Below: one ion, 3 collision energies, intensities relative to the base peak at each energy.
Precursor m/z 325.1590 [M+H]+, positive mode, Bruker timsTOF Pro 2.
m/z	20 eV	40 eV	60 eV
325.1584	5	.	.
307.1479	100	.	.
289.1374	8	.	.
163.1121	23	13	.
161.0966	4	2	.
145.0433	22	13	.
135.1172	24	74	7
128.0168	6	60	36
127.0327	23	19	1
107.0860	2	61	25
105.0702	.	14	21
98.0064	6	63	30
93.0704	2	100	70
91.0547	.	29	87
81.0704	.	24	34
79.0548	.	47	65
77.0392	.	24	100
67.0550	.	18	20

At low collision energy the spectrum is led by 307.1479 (C16H23N2O2S+); at high energy, 77.0392 (C6H5+) takes over.
FRAGMENTS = 307.1479 C16H23N2O2S+, 163.1121 C11H15O+, 145.0433 C5H9N2OS+, 135.1172 C10H15+, 128.0168 C5H6NOS+, 127.0327 C5H7N2S+, 107.0860 C8H11+, 105.0702 C8H9+
FORMULA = C16H24N2O3S
SMILES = O=C(NCc1nc(CO)cs1)C1CC(O)(C2CCCCC2)C1
NAME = 3-cyclohexyl-3-hydroxy-N-{[4-(hydroxymethyl)-1,3-thiazol-2-yl]methyl}cyclobutane-1-carboxamide
